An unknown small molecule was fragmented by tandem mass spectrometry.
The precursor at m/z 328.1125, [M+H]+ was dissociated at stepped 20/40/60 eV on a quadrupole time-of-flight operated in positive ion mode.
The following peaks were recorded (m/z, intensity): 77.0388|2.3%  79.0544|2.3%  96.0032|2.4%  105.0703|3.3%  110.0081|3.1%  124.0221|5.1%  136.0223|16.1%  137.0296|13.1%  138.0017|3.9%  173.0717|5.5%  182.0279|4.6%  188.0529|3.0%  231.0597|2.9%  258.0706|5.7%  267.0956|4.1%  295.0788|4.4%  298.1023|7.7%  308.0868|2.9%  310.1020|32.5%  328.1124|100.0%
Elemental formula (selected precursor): C17H18N3O2S+. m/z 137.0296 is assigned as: C7H7NS+. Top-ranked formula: C17H17N3O2S. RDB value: 11. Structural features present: benzene ring; thiazole. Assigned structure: CCc1ccc(-c2noc(-c3cnc(C4CCCO4)s3)n2)cc1. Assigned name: 3-(4-ethylphenyl)-5-[2-(oxolan-2-yl)-1,3-thiazol-5-yl]-1,2,4-oxadiazole.
